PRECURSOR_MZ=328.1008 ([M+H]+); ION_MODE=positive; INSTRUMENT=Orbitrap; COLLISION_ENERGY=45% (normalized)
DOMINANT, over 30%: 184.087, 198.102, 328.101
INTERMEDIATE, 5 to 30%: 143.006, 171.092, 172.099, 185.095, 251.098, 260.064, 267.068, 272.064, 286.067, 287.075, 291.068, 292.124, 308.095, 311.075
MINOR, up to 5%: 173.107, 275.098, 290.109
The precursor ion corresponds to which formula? C18H16ClFN3+
Which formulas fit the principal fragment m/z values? 308.095 C18H15ClN3+, 292.124 C18H15FN3+, 291.068 C18H12ClN2+, 198.102 C12H12N3+, 185.095 C11H11N3+, 184.087 C11H10N3+, 172.099 C11H12N2+, 171.092 C11H11N2+
Provide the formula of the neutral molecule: C18H15ClFN3
Give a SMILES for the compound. Cc1ccc2c(c1)-c1cc(C)nn1C(c1c(F)cccc1Cl)N2
Name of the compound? 5-(2-chloro-6-fluorophenyl)-2,9-dimethyl-5,6-dihydropyrazolo[1,5-c]quinazoline
